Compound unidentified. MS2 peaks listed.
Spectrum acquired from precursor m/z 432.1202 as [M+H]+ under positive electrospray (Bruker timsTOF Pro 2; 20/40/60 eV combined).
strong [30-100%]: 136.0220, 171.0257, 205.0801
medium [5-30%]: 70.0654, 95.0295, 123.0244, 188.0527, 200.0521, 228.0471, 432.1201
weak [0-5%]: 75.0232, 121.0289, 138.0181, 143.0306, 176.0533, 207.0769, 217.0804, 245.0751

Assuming [M+H]+, what neutral mass results? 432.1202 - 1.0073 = 431.1129 Da.
Mass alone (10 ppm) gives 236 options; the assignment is C21H19F2N3O3S, error +3.3 ppm, RDBE 13.
Subformula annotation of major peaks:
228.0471 C10H8F2NO3+, loss of C11H12N2S
188.0527 C11H10NS+, loss of C10H10F2N2O3
171.0257 C8H5F2O2+, loss of C13H15N3OS
136.0220 C7H6NS+, loss of C14H14F2N2O3
123.0244 C7H4FO+, loss of C14H16FN3O2S
95.0295 C6H4F+, loss of C15H16FN3O3S
70.0654 C4H8N+, loss of C17H12F2N2O3S; pyrrolinium (proline/pyrrolidine immonium)
Verdict: O=C(NCC(=O)N1CCCC1c1nc2ccccc2s1)c1ccccc1OC(F)F (formula C21H19F2N3O3S).
